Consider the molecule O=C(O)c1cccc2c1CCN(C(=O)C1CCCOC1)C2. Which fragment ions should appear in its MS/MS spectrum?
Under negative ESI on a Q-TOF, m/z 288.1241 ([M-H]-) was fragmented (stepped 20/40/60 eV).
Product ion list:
{"peakList": [[130.066, 8, "C9H8N-"], [132.082, 16, "C9H10N-"], [133.065, 4, "C9H9O-"], [214.124, 3, "C14H16NO-"], [244.134, 100, "C15H18NO2-"], [288.124, 56, "C16H18NO4-"]]}
CCS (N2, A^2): 188.7
